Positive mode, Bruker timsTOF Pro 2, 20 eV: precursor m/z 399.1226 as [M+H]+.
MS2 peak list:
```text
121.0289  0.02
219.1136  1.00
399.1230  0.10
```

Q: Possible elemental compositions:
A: C16H20F2N6S2 (-1.4 ppm), C20H19ClN4O3 (+1.9 ppm), C26H14N4O (-3.6 ppm), C16H23N4O4PS (-6.1 ppm), C21H22N2O2S2 (+7.7 ppm); 187 CHNOPSFCl formulas within 10 ppm
Q: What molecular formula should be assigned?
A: C20H19ClN4O3
Q: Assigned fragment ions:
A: 219.1136 C12H15N2O2+
Q: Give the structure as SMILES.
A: O=C(c1cccc(O)c1)N1CCN(Cc2nnc(-c3ccccc3Cl)o2)CC1
